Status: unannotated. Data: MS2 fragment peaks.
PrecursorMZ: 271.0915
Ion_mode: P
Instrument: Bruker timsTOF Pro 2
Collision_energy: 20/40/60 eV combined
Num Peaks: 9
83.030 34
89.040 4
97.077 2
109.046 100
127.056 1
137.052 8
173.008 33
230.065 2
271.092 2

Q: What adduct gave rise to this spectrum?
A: [M+H]+
Q: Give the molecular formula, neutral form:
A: C12H15FN2O2S
Q: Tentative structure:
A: CCN(CCC#N)S(=O)(=O)c1ccc(C)c(F)c1
